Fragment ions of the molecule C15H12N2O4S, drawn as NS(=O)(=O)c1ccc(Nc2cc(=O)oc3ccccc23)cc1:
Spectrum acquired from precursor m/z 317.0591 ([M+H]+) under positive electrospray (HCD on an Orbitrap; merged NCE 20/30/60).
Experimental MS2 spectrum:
165.0698|31.8
180.0807|28.8
191.0728|31.3
208.0756|26.6
236.0704|100.0
252.0653|45.5
300.0324|79.5
317.0589|91.2
